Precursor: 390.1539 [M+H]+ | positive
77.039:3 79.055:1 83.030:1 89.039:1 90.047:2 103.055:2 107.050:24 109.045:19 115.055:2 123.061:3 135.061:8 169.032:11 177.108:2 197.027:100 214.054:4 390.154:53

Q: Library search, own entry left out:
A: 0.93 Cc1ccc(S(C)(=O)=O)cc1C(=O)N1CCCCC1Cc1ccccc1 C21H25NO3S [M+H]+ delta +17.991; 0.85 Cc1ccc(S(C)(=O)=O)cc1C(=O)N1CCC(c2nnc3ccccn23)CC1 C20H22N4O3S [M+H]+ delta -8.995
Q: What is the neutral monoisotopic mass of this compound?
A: 389.1461
Q: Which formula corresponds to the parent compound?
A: C21H24FNO3S
Q: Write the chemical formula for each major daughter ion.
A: 197.027 C9H9O3S+, 109.045 C7H6F+, 107.050 C7H7O+
Q: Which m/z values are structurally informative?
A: 109.045 = fluorobenzyl; 77.039 = phenyl
Q: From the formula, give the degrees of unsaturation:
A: 10
Q: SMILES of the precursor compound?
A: Cc1ccc(S(C)(=O)=O)cc1C(=O)N1CCCC1(C)Cc1ccccc1F
Q: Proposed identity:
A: 2-[(2-fluorophenyl)methyl]-1-(5-methanesulfonyl-2-methylbenzoyl)-2-methylpyrrolidine
Q: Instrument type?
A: Bruker timsTOF Pro 2
Q: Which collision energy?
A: 20/40/60 eV combined
Q: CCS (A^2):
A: 187.9
